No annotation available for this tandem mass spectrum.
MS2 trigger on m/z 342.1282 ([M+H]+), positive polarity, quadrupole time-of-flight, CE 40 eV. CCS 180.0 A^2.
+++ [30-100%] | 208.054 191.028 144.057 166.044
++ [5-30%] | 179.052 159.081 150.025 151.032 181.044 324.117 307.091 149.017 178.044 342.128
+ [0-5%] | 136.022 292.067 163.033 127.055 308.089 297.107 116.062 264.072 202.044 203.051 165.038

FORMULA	C18H19N3O2S
SMILES	OC1CC(c2cccc(OC)c2)N(c2ncnc3scc(C)c23)C1
NAME	5-(3-methoxyphenyl)-1-{5-methylthieno[2,3-d]pyrimidin-4-yl}pyrrolidin-3-ol
